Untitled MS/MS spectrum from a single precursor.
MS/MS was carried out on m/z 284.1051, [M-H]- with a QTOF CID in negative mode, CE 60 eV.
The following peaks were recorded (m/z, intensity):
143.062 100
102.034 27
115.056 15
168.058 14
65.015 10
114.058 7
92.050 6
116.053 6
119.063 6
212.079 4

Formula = C15H15N3O3
Smiles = O=C(O)C1CCN(C(=O)c2cc(-c3ccccc3)[nH]n2)C1
